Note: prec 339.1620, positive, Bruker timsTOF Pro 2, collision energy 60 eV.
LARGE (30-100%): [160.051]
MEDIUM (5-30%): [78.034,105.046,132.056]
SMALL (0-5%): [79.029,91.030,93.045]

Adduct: [M+H]+
Neutral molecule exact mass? 338.1543
Formula, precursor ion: C19H20FN4O+
The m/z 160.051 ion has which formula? C8H6N3O+
Suggest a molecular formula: C19H19FN4O
What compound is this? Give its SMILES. Cc1ccn2ncc(C(=O)N3CCCC3Cc3cccc(F)c3)c2n1
Annotated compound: 2-[(3-fluorophenyl)methyl]-1-{5-methylpyrazolo[1,5-a]pyrimidine-3-carbonyl}pyrrolidine
